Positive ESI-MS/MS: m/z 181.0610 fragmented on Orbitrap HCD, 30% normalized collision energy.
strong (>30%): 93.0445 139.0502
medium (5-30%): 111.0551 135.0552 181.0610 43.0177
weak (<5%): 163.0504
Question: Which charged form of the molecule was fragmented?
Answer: [M+H]+
Question: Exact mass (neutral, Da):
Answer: 180.0535
Question: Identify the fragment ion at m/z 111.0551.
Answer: C5H7N2O+
Question: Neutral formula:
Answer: C8H8N2O3
Question: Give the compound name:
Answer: 6-Acetamidopicolinic acid
Question: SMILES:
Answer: CC(=O)Nc1cccc(C(=O)O)n1
